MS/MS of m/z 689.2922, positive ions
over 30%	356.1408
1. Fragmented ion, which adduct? [2M+Na]+
2. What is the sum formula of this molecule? C17H23N3O2S
3. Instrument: Bruker timsTOF Pro 2
4. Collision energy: 20 eV
5. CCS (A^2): 257.6
